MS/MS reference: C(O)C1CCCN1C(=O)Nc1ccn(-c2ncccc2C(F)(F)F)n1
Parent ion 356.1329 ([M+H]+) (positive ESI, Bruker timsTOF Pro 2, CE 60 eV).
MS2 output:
large [> 30 %]: m/z 169.0520 / 189.0582 / 207.0487 / 215.0373 / 235.0438
medium [5–30 %]: m/z 84.0814 [C5H10N+] / 102.0922 [C5H12NO+] / 103.0298 / 155.0425 / 160.0323 / 180.0377 / 187.0426
CCS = 175.5
